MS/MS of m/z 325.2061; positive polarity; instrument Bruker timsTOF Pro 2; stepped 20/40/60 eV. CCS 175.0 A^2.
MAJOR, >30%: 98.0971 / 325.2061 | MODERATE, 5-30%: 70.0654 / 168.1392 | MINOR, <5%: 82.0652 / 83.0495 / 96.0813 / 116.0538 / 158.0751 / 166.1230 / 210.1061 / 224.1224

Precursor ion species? [M+H]+
What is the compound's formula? C16H28N4OS
Identify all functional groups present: tertiary amine, aniline nitrogen, piperidine
Please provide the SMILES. CC(C)Cc1nsc(NC2CCN(CC3CCOC3)CC2)n1
